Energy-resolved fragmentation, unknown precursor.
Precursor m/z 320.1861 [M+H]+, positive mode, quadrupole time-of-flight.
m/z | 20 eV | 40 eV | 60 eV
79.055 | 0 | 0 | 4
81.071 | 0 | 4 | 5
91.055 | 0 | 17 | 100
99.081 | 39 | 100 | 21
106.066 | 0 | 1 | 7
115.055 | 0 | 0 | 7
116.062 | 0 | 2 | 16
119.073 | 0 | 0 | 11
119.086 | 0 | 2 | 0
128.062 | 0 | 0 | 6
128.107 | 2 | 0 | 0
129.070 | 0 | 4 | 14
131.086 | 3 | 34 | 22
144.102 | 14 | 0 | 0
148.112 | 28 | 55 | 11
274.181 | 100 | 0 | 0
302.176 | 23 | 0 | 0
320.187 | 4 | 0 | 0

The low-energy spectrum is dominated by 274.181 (C17H24NO2+), the high-energy spectrum by 91.055 (C7H7+).
Fragments	302.176 C18H24NO3+; 274.181 C17H24NO2+; 148.112 C10H14N+; 144.102 C7H14NO2+; 131.086 C10H11+; 129.070 C10H9+; 119.073 C8H9N+; 116.062 C9H8+
Formula	C18H25NO4
Smiles	CCC(CNC(=O)C1OC(C)CC1C)(C(=O)O)c1ccccc1
